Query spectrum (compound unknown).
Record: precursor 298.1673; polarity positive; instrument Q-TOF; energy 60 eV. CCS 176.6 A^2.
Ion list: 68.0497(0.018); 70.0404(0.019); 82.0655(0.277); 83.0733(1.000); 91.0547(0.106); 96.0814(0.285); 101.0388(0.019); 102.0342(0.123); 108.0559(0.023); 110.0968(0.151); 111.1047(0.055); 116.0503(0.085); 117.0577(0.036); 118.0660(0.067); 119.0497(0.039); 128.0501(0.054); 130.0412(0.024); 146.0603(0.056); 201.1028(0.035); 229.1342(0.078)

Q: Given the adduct [M+H]+, what is the neutral mass? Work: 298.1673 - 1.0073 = 297.1600 Da.
Accurate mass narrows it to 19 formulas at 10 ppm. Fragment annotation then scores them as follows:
C13H20FN5O2 -0.3 ppm, 91%
C14H24N3O2P -2.0 ppm, 92%
C16H19N5O +3.6 ppm, 93%
Tied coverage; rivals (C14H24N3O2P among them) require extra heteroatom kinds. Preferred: C16H19N5O, +3.6 ppm, RDBE 10.
So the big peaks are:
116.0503 C8H6N+, loss of C8H14N4O
110.0968 C7H12N+, loss of C9H8N4O
102.0342 C7H4N+, loss of C9H16N4O
96.0814 C6H10N+, loss of C10H10N4O
91.0547 C7H7+, loss of C9H13N5O
83.0733 C5H9N+, loss of C11H11N4O
82.0655 C5H8N+, loss of C11H12N4O
Bond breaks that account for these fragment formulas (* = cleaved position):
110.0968 *CCN1CCCCC1*
102.0342 *c1ccc(C#N)cc1
96.0814 *CN1CCCCC1*
83.0733 *C1CCCCN1*
Spectrum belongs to 4-{2-[2-(4H-1,2,4-triazol-3-yl)piperidin-1-yl]ethoxy}benzonitrile (C16H19N5O); structure given as N#Cc1ccc(OCCN2CCCCC2c2nnc[nH]2)cc1.
